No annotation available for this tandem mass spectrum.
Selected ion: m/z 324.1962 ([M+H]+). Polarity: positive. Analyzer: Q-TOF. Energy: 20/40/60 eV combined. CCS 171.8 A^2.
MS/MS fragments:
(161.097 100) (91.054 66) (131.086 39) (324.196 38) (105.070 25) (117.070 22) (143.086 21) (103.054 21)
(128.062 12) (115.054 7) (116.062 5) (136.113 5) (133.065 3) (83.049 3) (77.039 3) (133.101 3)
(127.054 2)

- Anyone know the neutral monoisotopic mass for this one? 323.1885
- What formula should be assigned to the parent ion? C21H26NO2+
- Annotate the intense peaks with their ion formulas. 161.097 C11H13O+, 143.086 C11H11+, 131.086 C10H11+, 128.062 C10H8+, 117.070 C9H9+, 105.070 C8H9+, 103.054 C8H7+, 91.054 C7H7+
- What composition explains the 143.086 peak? C11H11+
- Assign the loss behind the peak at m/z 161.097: C10H13NO
- Which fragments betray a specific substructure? 91.054 = benzyl/tropylium
- What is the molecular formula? C21H25NO2
- Count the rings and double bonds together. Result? 10
- List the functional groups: amide; benzene ring
- In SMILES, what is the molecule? c1cccc(CCCNC(=O)C2(c3ccccc3)CCOCC2)c1
